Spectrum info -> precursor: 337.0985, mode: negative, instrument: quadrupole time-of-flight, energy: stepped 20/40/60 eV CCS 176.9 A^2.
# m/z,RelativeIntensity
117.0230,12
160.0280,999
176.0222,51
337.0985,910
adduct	[M-H]-
formula	C14H18N4O4S
fragments	160.0280 C8H4N2O2-
smiles	CNCC1CCCN1S(=O)(=O)c1ccc2[nH]c(=O)[nH]c(=O)c2c1
